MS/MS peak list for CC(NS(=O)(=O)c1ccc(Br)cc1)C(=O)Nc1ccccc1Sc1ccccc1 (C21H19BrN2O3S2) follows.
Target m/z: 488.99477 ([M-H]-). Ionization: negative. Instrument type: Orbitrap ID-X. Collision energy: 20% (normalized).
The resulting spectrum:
488.99271 (100, C21H18BrN2O3S2-), 200.05241 (52), 259.93680 (20), 233.92123 (15), 218.91052 (7), 287.93185 (5), 269.07340 (2)
